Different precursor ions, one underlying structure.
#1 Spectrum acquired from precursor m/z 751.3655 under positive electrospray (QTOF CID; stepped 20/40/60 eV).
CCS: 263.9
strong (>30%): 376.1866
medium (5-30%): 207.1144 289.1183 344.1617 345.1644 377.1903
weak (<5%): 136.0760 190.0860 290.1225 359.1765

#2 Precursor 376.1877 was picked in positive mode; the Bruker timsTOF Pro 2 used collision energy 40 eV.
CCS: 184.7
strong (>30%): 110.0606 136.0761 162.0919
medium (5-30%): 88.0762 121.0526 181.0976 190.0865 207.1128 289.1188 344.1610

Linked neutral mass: 375.1791 from 751.3655 as [2M+H]+, 375.1804 from 376.1877 as [M+H]+
Q: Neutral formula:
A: C19H25N3O5
Q: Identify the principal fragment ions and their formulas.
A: from the [2M+H]+ precursor, 376.1866 C19H26N3O5+; 344.1617 C18H22N3O4+; 289.1183 C15H17N2O4+; 207.1144 C11H15N2O2+; 136.0760 C8H10NO+
Q: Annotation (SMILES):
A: COc1ccccc1N1CCC(NC(=O)C2CC(=O)N(CCOC)C2)C1=O
